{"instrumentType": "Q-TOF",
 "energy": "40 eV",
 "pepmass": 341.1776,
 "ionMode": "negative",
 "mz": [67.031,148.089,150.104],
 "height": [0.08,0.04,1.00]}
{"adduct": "[M-H]-", "formula": "C19H23FN4O", "precursor_ion": "C19H22FN4O-", "fragments": "150.104 C8H12N3-", "rdbe": "10", "smiles": "O=C(NCC1(c2cccc(F)c2)CC1)N1CCCCC1c1cc[nH]n1"}
